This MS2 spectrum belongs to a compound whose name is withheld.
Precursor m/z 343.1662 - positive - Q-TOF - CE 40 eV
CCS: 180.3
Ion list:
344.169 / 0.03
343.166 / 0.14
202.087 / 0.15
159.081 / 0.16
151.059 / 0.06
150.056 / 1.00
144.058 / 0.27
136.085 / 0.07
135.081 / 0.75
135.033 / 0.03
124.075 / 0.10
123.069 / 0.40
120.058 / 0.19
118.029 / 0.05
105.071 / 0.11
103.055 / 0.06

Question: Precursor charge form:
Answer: [M+H]+
Question: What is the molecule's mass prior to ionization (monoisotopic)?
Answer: 342.1580
Question: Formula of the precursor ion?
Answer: C19H23N2O4+
Question: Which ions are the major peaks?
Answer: 202.087 C12H12NO2+; 159.081 C11H11O+; 150.056 C8H8NO2+; 144.058 C10H8O+; 135.081 C9H11O+; 123.069 C7H9NO+; 120.058 C8H8O+; 105.071 C8H9+
Question: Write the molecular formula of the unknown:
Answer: C19H22N2O4
Question: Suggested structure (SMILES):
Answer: COc1ccc(CC(=O)N2CC(O)CC2c2cccc(OC)c2)nc1
